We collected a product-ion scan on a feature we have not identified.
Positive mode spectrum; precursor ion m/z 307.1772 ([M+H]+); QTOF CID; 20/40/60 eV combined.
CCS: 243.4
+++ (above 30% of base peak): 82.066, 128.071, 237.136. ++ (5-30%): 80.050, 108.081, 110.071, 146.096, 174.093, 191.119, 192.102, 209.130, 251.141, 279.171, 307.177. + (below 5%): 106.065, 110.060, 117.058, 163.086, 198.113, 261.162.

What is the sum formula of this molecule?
C15H22N4O3
Assigned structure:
CC(C)C(=O)NC1CC(C(=O)O)CC1n1cc(C2CC2)nn1
